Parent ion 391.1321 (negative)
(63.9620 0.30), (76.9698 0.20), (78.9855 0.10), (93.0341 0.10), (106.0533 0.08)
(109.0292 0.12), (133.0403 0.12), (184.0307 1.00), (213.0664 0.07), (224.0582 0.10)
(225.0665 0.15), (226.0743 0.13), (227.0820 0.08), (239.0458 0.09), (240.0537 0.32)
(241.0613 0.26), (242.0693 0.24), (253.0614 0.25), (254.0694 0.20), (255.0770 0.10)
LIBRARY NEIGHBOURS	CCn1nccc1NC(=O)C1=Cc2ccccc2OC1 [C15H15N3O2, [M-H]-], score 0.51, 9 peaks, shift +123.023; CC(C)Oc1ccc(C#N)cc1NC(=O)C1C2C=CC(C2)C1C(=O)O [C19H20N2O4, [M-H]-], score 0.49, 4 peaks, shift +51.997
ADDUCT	[M-H]-
NEUTRAL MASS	392.1406
CANDIDATE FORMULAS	C15H28F3O4PS (-1.1 ppm), C11H28N4O7S2 (-1.4 ppm), C17H26FO7P (-1.6 ppm), C19H24N2O5S (-3.1 ppm), C19H21F5O3 (-4.4 ppm); 73 CHNOPSFCl formulas within 5 ppm
FORMULA	C19H24N2O5S
SMILES	CCCOc1ccc(C(=O)Nc2cccc(NS(C)(=O)=O)c2)cc1OCC
INSTRUMENT	Orbitrap ID-X
COLLISION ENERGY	NCE 60
